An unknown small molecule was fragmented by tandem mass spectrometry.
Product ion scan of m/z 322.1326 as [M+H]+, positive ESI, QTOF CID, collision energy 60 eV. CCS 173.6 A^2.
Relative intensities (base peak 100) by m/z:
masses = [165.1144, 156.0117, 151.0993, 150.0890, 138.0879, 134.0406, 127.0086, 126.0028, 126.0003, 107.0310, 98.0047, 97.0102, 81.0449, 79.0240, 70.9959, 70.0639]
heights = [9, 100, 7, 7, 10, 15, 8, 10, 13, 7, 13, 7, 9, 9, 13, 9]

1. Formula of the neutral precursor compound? C14H19N5O2S
2. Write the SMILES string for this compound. COCc1nc(C(=O)N2CCn3c(nnc3C(C)C)C2)cs1
